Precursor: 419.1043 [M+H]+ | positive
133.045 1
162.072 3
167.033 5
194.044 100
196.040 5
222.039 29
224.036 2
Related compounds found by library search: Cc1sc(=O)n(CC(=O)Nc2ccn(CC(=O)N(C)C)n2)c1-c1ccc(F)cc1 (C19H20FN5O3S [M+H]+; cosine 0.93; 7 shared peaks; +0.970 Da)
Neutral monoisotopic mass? 418.0963
Which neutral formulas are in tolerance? C21H17F3N2O2S (+1.8 ppm), C12H24Cl2F4N4OS (-3.3 ppm), C17H16FN6O4P (+3.7 ppm); 256 CHNOPSFCl formulas within 10 ppm
Write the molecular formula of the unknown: C21H17F3N2O2S
What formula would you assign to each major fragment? 222.039 C11H9FNOS+; 194.044 C10H9FNS+; 162.072 C10H9FN+
Compound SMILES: Cc1sc(=O)n(CC(=O)N2CCCc3c(F)cc(F)cc32)c1-c1ccc(F)cc1
Instrument: Bruker timsTOF Pro 2
Energy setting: 40 eV
Collision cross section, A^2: 181.4
